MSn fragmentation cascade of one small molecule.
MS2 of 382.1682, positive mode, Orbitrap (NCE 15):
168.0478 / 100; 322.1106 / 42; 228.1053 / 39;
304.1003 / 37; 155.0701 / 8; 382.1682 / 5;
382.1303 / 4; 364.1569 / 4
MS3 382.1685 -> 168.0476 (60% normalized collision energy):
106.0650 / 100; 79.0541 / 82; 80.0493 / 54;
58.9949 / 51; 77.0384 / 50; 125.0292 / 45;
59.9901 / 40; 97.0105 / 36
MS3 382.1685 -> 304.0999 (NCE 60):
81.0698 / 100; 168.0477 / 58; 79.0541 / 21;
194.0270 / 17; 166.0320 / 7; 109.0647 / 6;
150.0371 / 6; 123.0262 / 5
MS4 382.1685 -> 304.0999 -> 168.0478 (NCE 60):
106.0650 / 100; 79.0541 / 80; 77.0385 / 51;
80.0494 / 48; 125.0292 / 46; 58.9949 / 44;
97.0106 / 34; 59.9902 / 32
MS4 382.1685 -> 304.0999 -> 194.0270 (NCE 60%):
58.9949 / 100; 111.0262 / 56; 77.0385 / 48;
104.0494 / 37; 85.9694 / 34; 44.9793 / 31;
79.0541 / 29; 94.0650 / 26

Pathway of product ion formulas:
C19H28NO5S+ -(C11H18O4)-> C8H10NOS+
C19H28NO5S+ -(C3H10O2)-> C16H18NO3S+ -(C8H8O2)-> C8H10NOS+
C19H28NO5S+ -(C3H10O2)-> C16H18NO3S+ -(C7H10O)-> C9H8NO2S+
- Which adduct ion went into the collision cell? [M+H]+
- What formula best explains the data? C19H27NO5S
- Best-matching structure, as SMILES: CCc1c(C)sc(NC(=O)C2CCCCC2C(=O)O)c1C(=O)OC(C)C
